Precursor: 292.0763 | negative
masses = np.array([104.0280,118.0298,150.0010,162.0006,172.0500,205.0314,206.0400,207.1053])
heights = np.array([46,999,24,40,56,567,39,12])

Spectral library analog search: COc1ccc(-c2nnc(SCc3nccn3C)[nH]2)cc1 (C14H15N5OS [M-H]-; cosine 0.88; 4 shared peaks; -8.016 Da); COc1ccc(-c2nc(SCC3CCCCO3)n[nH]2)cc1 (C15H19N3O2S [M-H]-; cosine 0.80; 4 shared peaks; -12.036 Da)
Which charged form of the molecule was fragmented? [M-H]-
What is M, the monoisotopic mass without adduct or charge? 293.0834
Candidate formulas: C13H15N3O3S (+0.6 ppm), C12H17ClFNO4 (+1.9 ppm), C10H16FN3O4S (-3.3 ppm), C9H14F2N5O2P (-5.9 ppm); 44 CHNOPSFCl formulas within 10 ppm
Provide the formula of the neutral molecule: C13H15N3O3S
Peak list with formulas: 206.0400 C9H8N3OS-, 172.0500 C9H6N3O-
Which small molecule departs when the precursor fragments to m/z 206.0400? C4H6O2
Degree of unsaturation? 8
Structure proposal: COc1ccc(-c2nnc(SC(C)C(=O)O)n2C)cc1
Which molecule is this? 2-{[5-(4-methoxyphenyl)-4-methyl-4H-1,2,4-triazol-3-yl]sulfanyl}propanoic acid
Instrument: Bruker timsTOF Pro 2
CE: 60 eV
CCS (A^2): 172.8
